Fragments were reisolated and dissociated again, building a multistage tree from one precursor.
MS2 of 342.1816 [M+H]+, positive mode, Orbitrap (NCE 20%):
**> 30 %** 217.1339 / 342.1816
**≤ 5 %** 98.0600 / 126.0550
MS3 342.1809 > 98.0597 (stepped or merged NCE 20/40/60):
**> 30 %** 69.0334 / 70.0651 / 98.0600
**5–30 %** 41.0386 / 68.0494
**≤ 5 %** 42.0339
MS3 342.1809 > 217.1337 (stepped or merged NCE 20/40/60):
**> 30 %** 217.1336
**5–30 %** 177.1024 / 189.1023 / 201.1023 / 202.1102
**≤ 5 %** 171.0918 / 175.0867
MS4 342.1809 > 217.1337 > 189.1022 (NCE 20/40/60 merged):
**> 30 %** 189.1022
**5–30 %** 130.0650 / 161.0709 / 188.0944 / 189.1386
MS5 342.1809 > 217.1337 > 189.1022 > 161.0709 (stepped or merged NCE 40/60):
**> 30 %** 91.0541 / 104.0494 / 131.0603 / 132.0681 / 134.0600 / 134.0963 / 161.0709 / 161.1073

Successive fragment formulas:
C19H24N3O3+ -(C14H16N2O2)-> C5H8NO+
C19H24N3O3+ -(C6H7NO2)-> C13H17N2O+ -(C2H4)-> C11H13N2O+ -(C2H4)-> C9H9N2O+
1. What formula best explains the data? C19H23N3O3
2. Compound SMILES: Cc1oc2nc3c(c(NC(=O)CN4CCCC4=O)c2c1C)CCCC3
3. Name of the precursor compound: Coluracetam
